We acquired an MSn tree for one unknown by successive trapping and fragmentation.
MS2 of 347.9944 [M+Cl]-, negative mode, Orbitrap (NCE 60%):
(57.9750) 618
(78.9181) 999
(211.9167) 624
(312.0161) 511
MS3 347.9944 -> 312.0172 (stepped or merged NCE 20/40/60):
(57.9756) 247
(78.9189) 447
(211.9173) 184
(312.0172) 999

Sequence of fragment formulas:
C12H16BrClN3S- -(ClH)-> C12H15BrN3S-
Formula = C12H16BrN3S
Smiles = CN1CCN(C(=S)Nc2ccc(Br)cc2)CC1
